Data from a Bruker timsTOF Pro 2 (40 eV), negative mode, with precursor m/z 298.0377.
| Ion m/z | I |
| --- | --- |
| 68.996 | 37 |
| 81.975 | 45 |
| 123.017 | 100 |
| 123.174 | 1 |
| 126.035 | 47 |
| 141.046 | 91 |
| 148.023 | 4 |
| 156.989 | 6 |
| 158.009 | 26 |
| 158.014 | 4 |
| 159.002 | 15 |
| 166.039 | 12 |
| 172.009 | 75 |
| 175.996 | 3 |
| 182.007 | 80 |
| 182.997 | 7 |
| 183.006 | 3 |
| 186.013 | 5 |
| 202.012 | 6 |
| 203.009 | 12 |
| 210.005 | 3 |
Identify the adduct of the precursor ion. [M-H]-
Which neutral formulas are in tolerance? C11H8F3N5S (-0.9 ppm), C8H7ClFN9O (+1.2 ppm), C11H6ClN9 (+5.0 ppm), C11H11FN3O4P (-7.2 ppm); 50 CHNOPSFCl formulas within 10 ppm
Which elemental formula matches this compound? C11H8F3N5S
State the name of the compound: 4-({[1-(2,2,2-trifluoroethyl)-1H-1,2,3,4-tetrazol-5-yl]sulfanyl}methyl)benzonitrile
Inferred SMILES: N#Cc1ccc(CSc2nnnn2CC(F)(F)F)cc1
